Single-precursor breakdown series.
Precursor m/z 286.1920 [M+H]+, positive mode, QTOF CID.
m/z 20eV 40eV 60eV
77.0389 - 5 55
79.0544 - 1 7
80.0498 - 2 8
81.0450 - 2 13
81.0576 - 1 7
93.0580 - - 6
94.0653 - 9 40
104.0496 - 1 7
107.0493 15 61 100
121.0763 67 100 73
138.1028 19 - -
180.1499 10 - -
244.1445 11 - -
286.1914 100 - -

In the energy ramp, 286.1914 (C17H24N3O+) starts as the base peak and 107.0493 (C7H7O+) ends as it.
Molecular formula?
C17H23N3O
Identify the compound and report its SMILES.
CC(C)n1ncc2c1C(NCc1ccc(O)cc1)CCC2
